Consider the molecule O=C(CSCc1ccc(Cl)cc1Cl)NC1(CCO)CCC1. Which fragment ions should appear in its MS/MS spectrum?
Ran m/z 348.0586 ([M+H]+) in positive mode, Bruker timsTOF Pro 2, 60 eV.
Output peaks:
158.9771 | 100 C7H5Cl2+; 79.0543 | 16 C6H7+; 123.0000 | 15 C7H4Cl+; 81.0700 | 10 C6H9+; 124.0074 | 6 C7H5Cl+;
77.0388 | 5 C6H5+; 89.0388 | 4 C7H5+; 99.0002 | 3; 132.9611 | 3
CCS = 169.6
